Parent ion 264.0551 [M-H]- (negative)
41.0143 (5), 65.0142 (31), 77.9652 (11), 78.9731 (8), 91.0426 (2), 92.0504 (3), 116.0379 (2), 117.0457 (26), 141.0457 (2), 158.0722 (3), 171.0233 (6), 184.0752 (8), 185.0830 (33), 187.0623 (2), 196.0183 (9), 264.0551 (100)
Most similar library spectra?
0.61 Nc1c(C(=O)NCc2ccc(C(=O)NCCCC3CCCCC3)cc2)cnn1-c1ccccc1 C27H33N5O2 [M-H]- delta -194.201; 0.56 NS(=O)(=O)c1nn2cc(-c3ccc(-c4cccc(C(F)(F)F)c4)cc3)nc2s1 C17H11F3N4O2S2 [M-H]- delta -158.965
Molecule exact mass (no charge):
265.0633
Which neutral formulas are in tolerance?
C7H9F2N5O4 (+0.4 ppm), C12H12ClN3O2 (+2.2 ppm), C10H11N5O2S (-3.7 ppm), C8H5F2N9 (-4.6 ppm); 14 CHNOPSFCl formulas within 5 ppm
Molecular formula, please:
C10H11N5O2S
What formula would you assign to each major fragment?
185.0830 C10H9N4-; 184.0752 C10H8N4-; 171.0233 C6H7N2O2S-; 78.9731 HNO2S-; 77.9652 NO2S-
How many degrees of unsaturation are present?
8
Identify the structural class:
Benzene and substituted derivatives / Benzenesulfonamides
Please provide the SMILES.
Nc1cc(Nc2ccc(S(N)(=O)=O)cc2)ncn1
Chemical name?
4-[(6-AMINO-4-PYRIMIDINYL)AMINO]BENZENESULFONAMIDE
Instrument:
Orbitrap ID-X, MSn scans merged into one pseudo-MS2
Which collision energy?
stepped or merged NCE 20/40/45/60
